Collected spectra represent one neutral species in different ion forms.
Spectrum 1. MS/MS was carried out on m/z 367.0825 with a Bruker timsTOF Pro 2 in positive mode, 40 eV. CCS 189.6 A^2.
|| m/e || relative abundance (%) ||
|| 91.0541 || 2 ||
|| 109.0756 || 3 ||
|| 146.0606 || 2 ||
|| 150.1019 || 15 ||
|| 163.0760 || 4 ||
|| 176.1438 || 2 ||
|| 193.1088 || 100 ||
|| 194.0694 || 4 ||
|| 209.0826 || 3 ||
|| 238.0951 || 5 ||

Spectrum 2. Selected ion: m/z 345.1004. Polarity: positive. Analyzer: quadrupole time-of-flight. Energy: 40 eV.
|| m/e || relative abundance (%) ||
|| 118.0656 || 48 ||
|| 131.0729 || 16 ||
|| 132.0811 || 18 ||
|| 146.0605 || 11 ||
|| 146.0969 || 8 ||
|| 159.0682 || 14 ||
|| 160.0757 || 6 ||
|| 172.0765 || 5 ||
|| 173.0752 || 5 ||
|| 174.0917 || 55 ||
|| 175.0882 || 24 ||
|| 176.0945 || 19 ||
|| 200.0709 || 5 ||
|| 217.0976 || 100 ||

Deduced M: 344.0933 from 367.0825 as [M+Na]+; 344.0931 from 345.1004 as [M+H]+.
Top-ranked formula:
C18H17ClN2O3
Major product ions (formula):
from the [M+Na]+ precursor, 193.1088 C11H15NO2+
Which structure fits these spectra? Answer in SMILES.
NC(=O)c1cccc2c1CCCN2C(=O)COc1ccccc1Cl
Annotated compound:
1-[2-(2-chlorophenoxy)acetyl]-1,2,3,4-tetrahydroquinoline-5-carboxamide
